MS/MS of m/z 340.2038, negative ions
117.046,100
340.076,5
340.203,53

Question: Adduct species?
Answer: [M-H]-
Question: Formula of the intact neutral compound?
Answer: C20H27N3O2
Question: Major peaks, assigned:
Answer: 117.046 C7H5N2-
Question: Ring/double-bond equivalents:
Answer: 9
Question: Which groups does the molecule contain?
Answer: amide, alcohol, tertiary amine, nitrile, benzene ring, pyrrolidine
Question: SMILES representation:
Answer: N#Cc1ccccc1NC(=O)CCN1CC(O)CC1C1CCCCC1
Question: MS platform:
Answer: Bruker timsTOF Pro 2
Question: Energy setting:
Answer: 20/40/60 eV combined
Question: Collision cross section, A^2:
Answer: 183.4
